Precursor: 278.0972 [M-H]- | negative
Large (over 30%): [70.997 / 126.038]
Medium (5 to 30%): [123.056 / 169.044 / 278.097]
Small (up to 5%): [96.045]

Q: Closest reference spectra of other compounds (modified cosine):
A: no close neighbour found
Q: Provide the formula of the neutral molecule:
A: C13H17N3O2S
Q: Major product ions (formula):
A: 169.044 C7H9N2OS-; 126.038 C6H8NS-; 123.056 C6H7N2O-
Q: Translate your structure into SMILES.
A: s1c(CC)nc(C)c1C(=O)NCc1c(C)noc1C
Q: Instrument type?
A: Bruker timsTOF Pro 2
Q: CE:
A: stepped 20/40/60 eV
Q: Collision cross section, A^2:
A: 169.6
